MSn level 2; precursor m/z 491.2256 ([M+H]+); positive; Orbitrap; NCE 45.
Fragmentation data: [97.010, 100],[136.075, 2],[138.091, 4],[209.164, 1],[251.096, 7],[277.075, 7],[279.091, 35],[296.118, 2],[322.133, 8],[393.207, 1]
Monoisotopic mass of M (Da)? 490.2185
Candidate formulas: C23H34N6O2S2 (-0.3 ppm), C18H26F4N10O2 (+1.4 ppm), C28H36F2OS2 (+1.5 ppm), C31H30N4S (-1.6 ppm), C17H37Cl2FN8OS (+2.3 ppm); 127 CHNOPSFCl formulas within 5 ppm
Suggest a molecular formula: C23H34N6O2S2
Composition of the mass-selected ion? C23H35N6O2S2+
Key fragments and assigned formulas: 322.133 C14H20N5O2S+, 279.091 C12H15N4O2S+, 277.075 C12H13N4O2S+, 251.096 C11H15N4OS+, 138.091 C8H12NO+, 97.010 C5H5S+
Which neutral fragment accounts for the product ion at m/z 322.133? C9H15NS
Total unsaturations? 10
What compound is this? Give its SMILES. CCCCN(CCNC(=O)C1CCCN(c2nnc(N3CCCC3=O)s2)C1)Cc1cccs1
